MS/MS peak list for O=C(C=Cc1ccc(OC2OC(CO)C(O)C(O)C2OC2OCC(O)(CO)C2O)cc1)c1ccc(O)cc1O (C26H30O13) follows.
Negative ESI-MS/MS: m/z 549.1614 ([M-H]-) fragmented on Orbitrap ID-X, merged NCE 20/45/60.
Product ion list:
255.065 (100), 119.050 (49), 135.008 (47), 153.019 (35), 549.161 (10), 91.018 (8), 148.016 (5)
